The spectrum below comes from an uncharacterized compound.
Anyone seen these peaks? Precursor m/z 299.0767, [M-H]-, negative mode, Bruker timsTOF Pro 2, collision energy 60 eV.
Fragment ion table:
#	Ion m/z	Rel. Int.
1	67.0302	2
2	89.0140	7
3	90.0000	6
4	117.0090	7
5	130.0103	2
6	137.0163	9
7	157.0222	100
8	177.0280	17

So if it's [M-H]-, the molecule itself is 299.0767 + 1.0073 = 300.0840 Da.
Taking C12H11F3N4O2 from the 47 candidates at 10 ppm (+1.9 ppm error, RDBE 8).
Fragment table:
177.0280 C6H4F3N2O-, loss of C6H6N2O
157.0222 C6H3F2N2O-, loss of C6H7FN2O
117.0090 C6HN2O-, loss of C6H9F3N2O
89.0140 C5HN2-, loss of C7H9F3N2O2
Fragmentation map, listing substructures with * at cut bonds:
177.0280 *Nc1cc(C(F)(F)F)c[nH]c1=O
Compound: CC(C(=O)Nc1cc(C(F)(F)F)c[nH]c1=O)n1ccnc1; Formula: C12H11F3N4O2
Isomers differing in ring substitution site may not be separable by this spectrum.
